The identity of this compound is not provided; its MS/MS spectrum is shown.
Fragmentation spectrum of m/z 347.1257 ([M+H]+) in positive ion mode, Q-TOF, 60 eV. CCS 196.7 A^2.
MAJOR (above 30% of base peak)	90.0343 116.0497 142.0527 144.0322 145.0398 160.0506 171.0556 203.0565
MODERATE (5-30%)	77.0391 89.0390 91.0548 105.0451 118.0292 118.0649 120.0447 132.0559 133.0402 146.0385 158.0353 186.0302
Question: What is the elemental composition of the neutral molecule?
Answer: C18H14N6O2
Question: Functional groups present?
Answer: amide; benzene ring; pyrazole
Question: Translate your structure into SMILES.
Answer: n1[nH]c(=O)[nH]c1-c1ccc(NC(=O)c2ccn(-c3ccccc3)n2)cc1
